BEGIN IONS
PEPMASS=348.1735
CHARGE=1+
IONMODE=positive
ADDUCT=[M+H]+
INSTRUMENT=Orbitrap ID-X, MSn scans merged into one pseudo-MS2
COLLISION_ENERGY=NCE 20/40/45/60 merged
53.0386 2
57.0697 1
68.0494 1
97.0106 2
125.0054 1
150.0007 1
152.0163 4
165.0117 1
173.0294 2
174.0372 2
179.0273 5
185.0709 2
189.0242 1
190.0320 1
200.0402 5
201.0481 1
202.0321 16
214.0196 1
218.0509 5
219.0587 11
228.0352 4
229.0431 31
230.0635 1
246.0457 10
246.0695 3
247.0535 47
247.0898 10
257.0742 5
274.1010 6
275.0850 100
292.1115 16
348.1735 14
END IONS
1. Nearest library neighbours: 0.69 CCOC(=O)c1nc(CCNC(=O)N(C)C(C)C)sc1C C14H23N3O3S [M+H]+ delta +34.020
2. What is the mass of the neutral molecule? 347.1667
3. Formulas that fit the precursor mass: C18H25N3O2S (-1.5 ppm), C15H23F2N3O4 (+1.6 ppm), C9H24F2N7O3P (+4.6 ppm); 27 CHNOPSFCl formulas within 5 ppm
4. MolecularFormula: C18H25N3O2S
5. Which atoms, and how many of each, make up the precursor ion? C18H26N3O2S+
6. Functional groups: amide; benzene ring; pyrrolidine; thiazole
7. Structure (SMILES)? CCOc1ccc2nc(N3CCC(C(=O)NC(C)(C)C)C3)sc2c1
8. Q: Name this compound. N-tert-butyl-1-(6-ethoxy-1,3-benzothiazol-2-yl)pyrrolidine-3-carboxamide
